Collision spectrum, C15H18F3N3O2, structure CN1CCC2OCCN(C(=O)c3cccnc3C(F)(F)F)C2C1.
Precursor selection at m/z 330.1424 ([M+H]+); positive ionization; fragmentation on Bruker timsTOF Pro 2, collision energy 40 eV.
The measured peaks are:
96.081;46 = C6H10N+, 98.096;6 = C6H12N+, 125.109;6 = C7H13N2+, 146.022;10 = C6H3F3N+, 146.037;5, 150.036;4, 151.031;16, 156.127;18 = C8H16N2O+, 165.077;4, 174.017;100 = C7H3F3NO+, 177.047;49, 197.053;10, 198.056;6 = C12H8NO2+, 217.058;53, 218.043;6 = C9H7F3NO2+, 330.142;42 = C15H19F3N3O2+
Ion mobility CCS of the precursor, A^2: 189.1
